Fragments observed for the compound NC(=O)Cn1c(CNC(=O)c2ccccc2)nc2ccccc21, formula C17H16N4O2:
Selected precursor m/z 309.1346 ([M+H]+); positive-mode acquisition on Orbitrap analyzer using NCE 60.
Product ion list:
productMz: [77.0382,95.0487,105.0331,131.0600]
y: [19,16,100,78]
assignment: ["C6H5+",null,"C7H5O+","C8H7N2+"]
